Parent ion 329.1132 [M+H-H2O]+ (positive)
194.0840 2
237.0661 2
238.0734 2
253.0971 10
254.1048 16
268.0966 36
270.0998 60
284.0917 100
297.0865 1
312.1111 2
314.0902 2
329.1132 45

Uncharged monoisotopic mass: 346.1165. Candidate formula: C17H18N2O6. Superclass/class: Pyridines and derivatives / Hydropyridines. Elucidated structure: COC(=O)C1=C(C)NC(C)=C(C(=O)OC)C1c1ccccc1[N+](=O)[O-]. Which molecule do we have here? nifedipine. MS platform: Orbitrap ID-X. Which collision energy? 20% (normalized).
